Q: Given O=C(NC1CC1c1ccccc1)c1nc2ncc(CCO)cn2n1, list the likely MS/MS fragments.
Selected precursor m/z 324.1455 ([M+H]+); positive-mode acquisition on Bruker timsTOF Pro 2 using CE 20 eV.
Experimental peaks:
- strong [> 30 %]: 117.0706 [C9H9+] 191.0572 [C8H7N4O2+] 208.0837 [C8H10N5O2+] 324.1462 [C17H18N5O2+]
- medium [5–30 %]: 91.0547 [C7H7+] 160.0766 [C10H10NO+] 165.0778 [C7H9N4O+] 220.0833 [C9H10N5O2+] 306.1358 [C17H16N5O+]
- weak [≤ 5 %]: 115.0548 [C9H7+] 190.0728 [C8H8N5O+] 209.0674 283.1203 296.1514 [C16H18N5O+]
